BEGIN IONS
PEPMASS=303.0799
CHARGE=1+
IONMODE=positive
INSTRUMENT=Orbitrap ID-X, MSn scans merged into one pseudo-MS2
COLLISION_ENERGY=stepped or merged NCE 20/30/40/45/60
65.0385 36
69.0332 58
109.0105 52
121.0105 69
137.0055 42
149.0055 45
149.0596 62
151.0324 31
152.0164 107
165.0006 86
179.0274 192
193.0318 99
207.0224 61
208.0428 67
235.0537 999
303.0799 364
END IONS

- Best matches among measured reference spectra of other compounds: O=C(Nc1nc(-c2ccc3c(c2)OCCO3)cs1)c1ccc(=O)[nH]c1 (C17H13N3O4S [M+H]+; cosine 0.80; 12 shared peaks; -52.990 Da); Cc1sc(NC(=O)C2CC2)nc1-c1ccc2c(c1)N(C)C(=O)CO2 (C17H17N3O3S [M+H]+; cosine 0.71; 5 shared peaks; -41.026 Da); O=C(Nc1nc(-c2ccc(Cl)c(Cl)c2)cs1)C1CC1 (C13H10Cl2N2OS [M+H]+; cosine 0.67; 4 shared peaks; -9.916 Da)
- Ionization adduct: [M+H]+
- Determine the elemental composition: C15H14N2O3S
- Can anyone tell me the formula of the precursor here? C15H15N2O3S+
- What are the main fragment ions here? 235.0537 C11H11N2O2S+; 179.0274 C8H7N2OS+; 152.0164 C7H6NOS+
- Double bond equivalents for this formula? 10
- Tentative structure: O=C(Nc1nc(-c2ccc3c(c2)OCCO3)cs1)C1CC1
- Name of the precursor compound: N-[4-(2,3-dihydro-1,4-benzodioxin-6-yl)-1,3-thiazol-2-yl]cyclopropanecarboxamide
